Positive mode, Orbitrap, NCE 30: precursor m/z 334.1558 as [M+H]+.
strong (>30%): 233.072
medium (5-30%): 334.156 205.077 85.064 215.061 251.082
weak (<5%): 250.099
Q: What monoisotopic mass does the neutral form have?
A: 333.1489
Q: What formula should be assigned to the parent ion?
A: C17H21FN3O3+
Q: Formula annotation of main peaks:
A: 233.072 C12H10FN2O2+; 215.061 C12H8FN2O+; 205.077 C11H10FN2O+; 85.064 C5H9O+
Q: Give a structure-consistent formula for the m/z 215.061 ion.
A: C12H8FN2O+
Q: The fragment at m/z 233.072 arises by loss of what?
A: C5H11NO
Q: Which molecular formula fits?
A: C17H20FN3O3
Q: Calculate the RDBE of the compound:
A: 9
Q: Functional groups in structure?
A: amide; benzene ring; pyrazole; aryl fluoride
Q: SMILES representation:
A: c1cc(F)ccc1-n1cc(OCC)c(C(=O)NCC2CCCO2)n1
